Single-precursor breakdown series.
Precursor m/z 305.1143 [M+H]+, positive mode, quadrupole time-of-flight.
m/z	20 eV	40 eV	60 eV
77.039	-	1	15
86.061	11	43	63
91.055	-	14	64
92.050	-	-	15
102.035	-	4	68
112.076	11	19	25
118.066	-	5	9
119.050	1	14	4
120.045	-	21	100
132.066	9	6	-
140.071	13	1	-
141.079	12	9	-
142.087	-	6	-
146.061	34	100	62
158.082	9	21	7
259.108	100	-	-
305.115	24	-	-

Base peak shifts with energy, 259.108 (C14H15N2O3+) first, then 120.045 (C7H6NO+) at the top of the ramp.
Question: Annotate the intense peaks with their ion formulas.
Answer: 259.108 C14H15N2O3+, 158.082 C7H12NO3+, 146.061 C9H8NO+, 141.079 C7H11NO2+, 140.071 C7H10NO2+, 120.045 C7H6NO+, 119.050 C8H7O+, 112.076 C6H10NO+
Question: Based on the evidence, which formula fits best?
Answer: C15H16N2O5
Question: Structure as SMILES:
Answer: CC(Oc1ccccc1C#N)C(=O)N1CCOC(C(=O)O)C1
